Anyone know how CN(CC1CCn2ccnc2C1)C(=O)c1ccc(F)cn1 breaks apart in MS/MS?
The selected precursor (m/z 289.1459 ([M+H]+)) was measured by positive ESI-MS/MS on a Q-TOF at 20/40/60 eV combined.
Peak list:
{96.0246, 30} <C5H3FN+>
{119.0607, 9} <C7H7N2+>
{121.0764, 13} <C7H9N2+>
{135.0924, 25}
{243.1048, 10} <C13H12FN4+>
{271.1361, 17} <C15H16FN4+>
{289.1465, 100} <C15H18FN4O+>
